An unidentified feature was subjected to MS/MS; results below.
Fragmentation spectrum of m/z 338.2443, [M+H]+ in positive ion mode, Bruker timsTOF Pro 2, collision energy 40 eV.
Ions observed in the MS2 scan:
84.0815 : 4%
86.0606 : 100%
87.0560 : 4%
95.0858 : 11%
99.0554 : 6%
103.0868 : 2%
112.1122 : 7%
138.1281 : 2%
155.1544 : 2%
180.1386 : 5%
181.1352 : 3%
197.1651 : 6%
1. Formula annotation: C18H31N3O3
2. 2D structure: COC1CCCC1NC(=O)N1CCN(C(C)=O)C2(CCCCC2)C1
3. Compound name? 1-acetyl-N-[(1R,2R)-2-methoxycyclopentyl]-1,4-diazaspiro[5.5]undecane-4-carboxamide
